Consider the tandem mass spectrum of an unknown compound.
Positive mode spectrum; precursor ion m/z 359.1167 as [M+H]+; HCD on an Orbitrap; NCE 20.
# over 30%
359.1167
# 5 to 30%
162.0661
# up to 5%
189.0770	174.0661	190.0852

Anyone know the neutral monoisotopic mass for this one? 358.1100
What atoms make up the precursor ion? C17H19N4O3S+
Ion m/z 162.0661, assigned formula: C8H8N3O+
Neutral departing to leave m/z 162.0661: C9H11NO2S
Neutral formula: C17H18N4O3S
What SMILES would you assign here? CCc1ccccc1S(=O)(=O)N1CCc2nc3cc[nH]n3c(=O)c2C1
